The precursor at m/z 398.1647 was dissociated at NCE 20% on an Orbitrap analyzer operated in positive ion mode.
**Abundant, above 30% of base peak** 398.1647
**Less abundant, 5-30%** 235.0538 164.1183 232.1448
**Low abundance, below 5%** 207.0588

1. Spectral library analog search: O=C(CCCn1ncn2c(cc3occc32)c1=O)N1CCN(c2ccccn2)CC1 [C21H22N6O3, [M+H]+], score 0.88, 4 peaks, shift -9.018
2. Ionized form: [M+H]+
3. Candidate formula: C20H23N5O2S
4. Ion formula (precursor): C20H24N5O2S+
5. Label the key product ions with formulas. 235.0538 C11H11N2O2S+, 232.1448 C13H18N3O+, 164.1183 C9H14N3+
6. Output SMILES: C1CN(c2ccccn2)CCN1C(=O)CCCN1C(=O)CSc2ncccc21
7. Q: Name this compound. 1-{4-OXO-4-[4-(PYRIDIN-2-YL)PIPERAZIN-1-YL]BUTYL}-1H,2H,3H-PYRIDO[2,3-B][1,4]THIAZIN-2-ONE
